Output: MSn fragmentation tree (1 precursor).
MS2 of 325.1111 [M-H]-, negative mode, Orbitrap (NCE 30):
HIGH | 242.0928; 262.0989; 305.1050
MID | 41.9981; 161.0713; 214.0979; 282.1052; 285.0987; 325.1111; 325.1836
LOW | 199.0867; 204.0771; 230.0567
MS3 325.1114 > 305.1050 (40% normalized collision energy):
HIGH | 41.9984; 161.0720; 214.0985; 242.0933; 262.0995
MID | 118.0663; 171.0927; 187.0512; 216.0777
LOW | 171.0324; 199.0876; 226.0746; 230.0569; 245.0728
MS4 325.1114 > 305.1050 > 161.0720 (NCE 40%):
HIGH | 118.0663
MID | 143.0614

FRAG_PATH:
C14H15F2N4O3- -(FH)-> C14H14FN4O3- -(C5H5FN2O2)-> C9H9N2O-
Question: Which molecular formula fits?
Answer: C14H16F2N4O3
Question: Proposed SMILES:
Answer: NC(CC(F)F)C(=O)Nc1ccc(C2CC(=O)NC(=O)N2)cc1
